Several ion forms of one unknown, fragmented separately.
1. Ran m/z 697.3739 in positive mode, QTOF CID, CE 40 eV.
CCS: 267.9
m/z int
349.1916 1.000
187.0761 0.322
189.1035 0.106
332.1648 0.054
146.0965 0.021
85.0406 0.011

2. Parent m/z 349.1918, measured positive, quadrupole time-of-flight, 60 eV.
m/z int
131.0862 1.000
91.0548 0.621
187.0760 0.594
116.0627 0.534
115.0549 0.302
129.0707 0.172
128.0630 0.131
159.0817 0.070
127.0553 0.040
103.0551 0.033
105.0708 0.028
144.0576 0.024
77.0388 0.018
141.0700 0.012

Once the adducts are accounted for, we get 348.1833 from 697.3739 as [2M+H]+; 348.1845 from 349.1918 as [M+H]+.
1. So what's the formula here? C22H24N2O2
2. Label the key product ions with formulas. from the [M+H]+ precursor, 187.0760 C12H11O2+, 131.0862 C10H11+, 116.0627 C9H8+, 115.0549 C9H7+, 91.0548 C7H7+
3. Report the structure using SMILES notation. Cc1ccc(C)c2c(C)c(C(=O)N3CC(N)C(c4ccccc4)C3)oc12
